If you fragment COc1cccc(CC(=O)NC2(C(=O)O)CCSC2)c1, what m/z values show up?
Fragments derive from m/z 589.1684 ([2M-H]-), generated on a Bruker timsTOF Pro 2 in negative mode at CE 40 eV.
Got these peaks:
big peaks (above 30% of base peak):
146.0287 [C5H8NO2S-]	204.1038 [C12H14NO2-]	294.0803 [C14H16NO4S-]
mid-size peaks (5-30%):
102.0386 [C4H8NS-]	121.0651 [C8H9O-]	250.0911 [C13H16NO2S-]
CCS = 231.2
